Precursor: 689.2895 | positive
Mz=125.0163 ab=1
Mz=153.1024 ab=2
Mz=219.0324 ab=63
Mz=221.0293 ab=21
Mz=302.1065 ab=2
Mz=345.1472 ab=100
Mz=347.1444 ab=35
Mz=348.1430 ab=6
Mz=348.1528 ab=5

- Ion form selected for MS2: [2M+H]+
- Composition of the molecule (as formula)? C18H21ClN4O
- Which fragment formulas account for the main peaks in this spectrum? 345.1472 C18H22ClN4O+; 219.0324 C11H8ClN2O+
- Best-matching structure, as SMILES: O=C(c1cnn(Cc2ccccc2Cl)c1)N1CCN(C2CC2)CC1
- Instrument: Bruker timsTOF Pro 2
- Collision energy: 40 eV
- CCS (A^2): 264.2
